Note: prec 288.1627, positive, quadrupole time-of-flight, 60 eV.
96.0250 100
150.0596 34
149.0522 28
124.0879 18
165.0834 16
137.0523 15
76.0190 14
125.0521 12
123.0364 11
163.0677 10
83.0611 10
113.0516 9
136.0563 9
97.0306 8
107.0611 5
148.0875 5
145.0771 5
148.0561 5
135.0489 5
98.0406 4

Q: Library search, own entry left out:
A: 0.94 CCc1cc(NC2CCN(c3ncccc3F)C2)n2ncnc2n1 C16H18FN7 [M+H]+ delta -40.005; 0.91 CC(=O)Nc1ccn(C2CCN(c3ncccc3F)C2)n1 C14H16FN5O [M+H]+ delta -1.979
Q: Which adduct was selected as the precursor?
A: [M+H]+
Q: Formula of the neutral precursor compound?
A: C15H18FN5
Q: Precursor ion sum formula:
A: C15H19FN5+
Q: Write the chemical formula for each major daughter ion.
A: 165.0834 C9H10FN2+; 150.0596 C8H7FN2+; 149.0522 C8H6FN2+; 124.0879 C6H10N3+; 96.0250 C5H3FN+
Q: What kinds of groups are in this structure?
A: pyridine, pyrrolidine, pyrimidine, aryl fluoride
Q: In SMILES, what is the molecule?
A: c1cnc(N2CCC(Nc3cc(C)nc(C)n3)C2)c(F)c1
